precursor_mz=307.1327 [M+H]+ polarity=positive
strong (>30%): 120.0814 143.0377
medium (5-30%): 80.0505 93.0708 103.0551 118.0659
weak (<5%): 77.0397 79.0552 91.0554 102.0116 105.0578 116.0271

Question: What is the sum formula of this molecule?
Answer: C15H19ClN4O
Question: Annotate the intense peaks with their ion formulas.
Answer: 143.0377 C6H8ClN2+, 120.0814 C8H10N+, 103.0551 C8H7+
Question: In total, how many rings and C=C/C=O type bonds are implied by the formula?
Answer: 8
Question: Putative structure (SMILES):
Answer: Cc1nn(CC(=O)N2CCCC2c2ccc[nH]2)c(C)c1Cl
Question: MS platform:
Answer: Bruker timsTOF Pro 2
Question: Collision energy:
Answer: 40 eV
Question: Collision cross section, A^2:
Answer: 169.6
